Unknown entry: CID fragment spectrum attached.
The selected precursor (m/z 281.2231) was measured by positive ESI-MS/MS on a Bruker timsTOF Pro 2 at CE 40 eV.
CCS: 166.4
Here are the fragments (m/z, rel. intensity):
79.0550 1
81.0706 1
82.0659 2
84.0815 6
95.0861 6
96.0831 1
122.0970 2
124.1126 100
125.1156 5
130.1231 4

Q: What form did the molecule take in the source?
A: [M+H]+
Q: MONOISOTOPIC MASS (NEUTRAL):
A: 280.2151
Q: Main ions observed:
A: 130.1231 C7H16NO+, 124.1126 C8H14N+, 95.0861 C7H11+, 84.0815 C5H10N+
Q: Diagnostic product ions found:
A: 84.0815 = tetrahydropyridinium (piperidine type)
Q: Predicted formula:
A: C16H28N2O2
Q: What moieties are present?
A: amide; secondary amine; piperidine; pyrrolidine
Q: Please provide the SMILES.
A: CCOC1CCCN(C(=O)C23CCCCC2NCC3)C1
